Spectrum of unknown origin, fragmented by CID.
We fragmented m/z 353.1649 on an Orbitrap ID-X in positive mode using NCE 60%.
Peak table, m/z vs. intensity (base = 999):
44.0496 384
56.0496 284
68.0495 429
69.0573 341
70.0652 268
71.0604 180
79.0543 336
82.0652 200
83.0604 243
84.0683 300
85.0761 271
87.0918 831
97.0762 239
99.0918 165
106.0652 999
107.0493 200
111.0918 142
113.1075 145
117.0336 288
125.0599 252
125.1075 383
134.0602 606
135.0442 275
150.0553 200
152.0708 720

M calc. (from [M+H]+): 353.1649 - 1.0073 = 352.1576 Da
Mass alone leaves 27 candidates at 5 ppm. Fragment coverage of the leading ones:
C11H19F3N8O2 -1.9 ppm, 97%
C16H24N4O3S +2.0 ppm, 100%
C21H21FN2O2 -3.1 ppm, 100%
Fragment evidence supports C16H24N4O3S and C21H21FN2O2 equally; accepted formula C16H24N4O3S at +2.0 ppm with RDBE 7.
Identify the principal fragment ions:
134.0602 C8H8NO+, loss of C8H17N3O2S
106.0652 C7H8N+, loss of C9H17N3O3S
87.0918 C4H11N2+, loss of C12H14N2O3S
68.0495 C4H6N+, loss of C12H19N3O3S
44.0496 C2H6N+, loss of C14H19N3O3S
Fragment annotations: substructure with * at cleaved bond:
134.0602 *c1ccc(C)c(C(N)=O)c1
87.0918 *N1CCNCC1
68.0495 *C1CCN(*)C1
The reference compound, Cc1ccc(S(=O)(=O)N2CCC(N3CCNCC3)C2)cc1C(N)=O, has the formula C16H24N4O3S.
Any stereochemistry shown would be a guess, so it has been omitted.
